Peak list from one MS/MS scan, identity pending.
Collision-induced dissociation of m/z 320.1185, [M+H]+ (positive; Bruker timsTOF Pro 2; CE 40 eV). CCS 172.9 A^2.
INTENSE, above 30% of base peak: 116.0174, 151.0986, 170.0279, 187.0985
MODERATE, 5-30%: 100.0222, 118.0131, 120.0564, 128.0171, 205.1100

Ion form [M+H]+; neutral M computed as 320.1185 - 1.0073 = 319.1112.
At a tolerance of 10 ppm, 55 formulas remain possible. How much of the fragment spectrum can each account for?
C11H18FN5O3S -0.7 ppm, 100%
C14H17N5O2S +2.9 ppm, 100%
C11H15F2N5O4 +6.3 ppm, 100%
C9H17F4N5OS +7.0 ppm, 100%
C13H21NO6S +7.1 ppm, 100%
Spectrum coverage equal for C14H17N5O2S and C11H15F2N5O4. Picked C14H17N5O2S, +2.9 ppm, RDBE 9.
Main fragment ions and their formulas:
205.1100 C10H13N4O+, loss of C4H5NOS
187.0985 C10H11N4+, loss of C4H7NO2S
170.0279 C7H8NO2S+, loss of C7H10N4
151.0986 C7H11N4+, loss of C7H7NO2S
128.0171 C5H6NOS+, loss of C9H12N4O
120.0564 C6H6N3+, loss of C8H12N2O2S
116.0174 C4H6NOS+, loss of C10H12N4O
100.0222 C4H6NS+, loss of C10H12N4O2
We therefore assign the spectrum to Cc1csc(=O)n1CCC(=O)Nc1ccn(CCCC#N)n1, a compound of formula C14H17N5O2S.
